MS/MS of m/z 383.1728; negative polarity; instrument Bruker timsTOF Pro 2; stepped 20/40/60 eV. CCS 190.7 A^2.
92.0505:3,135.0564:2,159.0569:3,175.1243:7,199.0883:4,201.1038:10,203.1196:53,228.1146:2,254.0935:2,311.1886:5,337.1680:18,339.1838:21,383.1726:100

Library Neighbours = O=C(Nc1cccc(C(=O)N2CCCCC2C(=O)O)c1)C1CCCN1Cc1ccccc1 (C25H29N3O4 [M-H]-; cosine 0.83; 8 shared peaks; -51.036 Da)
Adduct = [M-H]-
Neutral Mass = 384.1798
Formula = C20H24N4O4
Neutral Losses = CO2 (carbon dioxide) to 339.1838, CH2O2 (formic acid (or H2O + CO)) to 337.1680
Groups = carboxylic acid, amide, benzene ring, piperidine, pyrazole
Smiles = Cn1cc(CCC(=O)Nc2cccc(C(=O)N3CCCCC3C(=O)O)c2)cn1
